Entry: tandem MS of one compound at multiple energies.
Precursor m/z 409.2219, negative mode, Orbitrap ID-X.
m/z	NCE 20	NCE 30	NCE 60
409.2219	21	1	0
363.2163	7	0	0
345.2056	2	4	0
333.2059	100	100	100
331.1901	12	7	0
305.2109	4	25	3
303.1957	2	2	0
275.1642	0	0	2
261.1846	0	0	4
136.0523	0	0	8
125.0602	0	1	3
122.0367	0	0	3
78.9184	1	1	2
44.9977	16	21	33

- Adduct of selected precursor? [M+HCOO]-
- Neutral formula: C21H32O5
- What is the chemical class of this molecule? Hydroxysteroids
- Any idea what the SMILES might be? CC12CCC(O)CC1CCC1C2C(=O)CC2(C)C1CCC2(O)C(=O)CO
- Which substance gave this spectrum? Tetrahydrocortisone
